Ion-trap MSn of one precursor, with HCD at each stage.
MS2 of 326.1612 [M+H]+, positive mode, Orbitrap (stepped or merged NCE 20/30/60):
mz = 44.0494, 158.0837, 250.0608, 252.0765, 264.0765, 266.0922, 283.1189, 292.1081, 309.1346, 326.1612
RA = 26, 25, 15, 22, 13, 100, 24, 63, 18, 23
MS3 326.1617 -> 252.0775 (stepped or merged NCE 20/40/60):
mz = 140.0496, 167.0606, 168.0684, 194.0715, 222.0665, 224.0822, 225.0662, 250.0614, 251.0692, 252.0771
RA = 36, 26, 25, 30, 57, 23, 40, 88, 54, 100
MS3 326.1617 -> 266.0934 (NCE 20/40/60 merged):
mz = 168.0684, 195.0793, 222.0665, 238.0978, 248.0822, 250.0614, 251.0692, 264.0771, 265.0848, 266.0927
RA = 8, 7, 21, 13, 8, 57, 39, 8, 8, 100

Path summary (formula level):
C17H20N5O2+ -(C3H10N2)-> C14H10N3O2+
C17H20N5O2+ -(C2H8N2)-> C15H12N3O2+
Question: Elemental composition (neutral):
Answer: C17H19N5O2
Question: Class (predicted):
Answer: Isoquinoline quinones
Question: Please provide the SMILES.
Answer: NCCNc1ccc(NCCN)c2c1C(=O)c1ccncc1C2=O
Question: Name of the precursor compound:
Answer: Pixantrone
